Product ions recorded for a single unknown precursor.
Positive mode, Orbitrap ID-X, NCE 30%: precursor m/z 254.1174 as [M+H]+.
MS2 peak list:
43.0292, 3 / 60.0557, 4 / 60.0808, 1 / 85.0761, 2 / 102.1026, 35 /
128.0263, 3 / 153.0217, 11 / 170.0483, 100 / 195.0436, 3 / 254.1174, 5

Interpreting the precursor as [M+H]+ gives M = 254.1174 - 1.0073, i.e. 253.1101 Da.
The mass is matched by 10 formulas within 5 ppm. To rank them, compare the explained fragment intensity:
C11H16ClN5 +2.8 ppm, 100%
C8H19N3O4S +2.0 ppm, 98%
C6H13F2N7O2 +1.0 ppm, 91%
C7H17FN5O2P -1.1 ppm, 30%
C9H15N7S -3.3 ppm, 28%
Coverage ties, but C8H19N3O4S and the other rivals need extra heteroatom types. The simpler C11H16ClN5 is right (+2.8 ppm; RDBE 6).
The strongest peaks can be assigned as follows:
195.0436 C8H8ClN4+, loss of C3H9N
170.0483 C7H9ClN3+, loss of C4H8N2
153.0217 C7H6ClN2+, loss of C4H11N3
128.0263 C6H7ClN+, loss of C5H10N4
60.0557 CH6N3+, loss of C10H11ClN2
43.0292 CH3N2+, loss of C10H14ClN3
Here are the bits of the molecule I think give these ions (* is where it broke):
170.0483 *N=C(N)Nc1ccc(Cl)cc1
153.0217 *N=C(*)Nc1ccc(Cl)cc1
128.0263 *Nc1ccc(Cl)cc1
60.0557 *N=C(N)N*
Assigned: chlorguanide / C11H16ClN5 / CC(C)N=C(N)N=C(N)Nc1ccc(Cl)cc1
